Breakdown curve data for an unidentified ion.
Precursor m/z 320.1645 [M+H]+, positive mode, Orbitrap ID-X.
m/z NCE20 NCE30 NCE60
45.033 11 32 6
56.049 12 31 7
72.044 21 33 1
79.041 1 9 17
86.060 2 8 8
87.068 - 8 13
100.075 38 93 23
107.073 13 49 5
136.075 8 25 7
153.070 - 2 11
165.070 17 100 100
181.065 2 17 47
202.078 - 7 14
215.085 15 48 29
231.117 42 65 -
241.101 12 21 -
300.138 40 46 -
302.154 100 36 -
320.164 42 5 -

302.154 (C21H20NO+) dominates at low energy and 165.070 (C13H9+) at high energy.
Annotate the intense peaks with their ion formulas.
302.154 C21H20NO+; 241.101 C19H13+; 215.085 C17H11+; 202.078 C16H10+; 181.065 C13H9O+; 165.070 C13H9+; 153.070 C12H9+; 136.075 C8H10NO+
Which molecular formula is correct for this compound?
C21H21NO2
Suggested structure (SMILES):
OC1(CC#CCN2CCOCC2)c2ccccc2-c2ccccc21
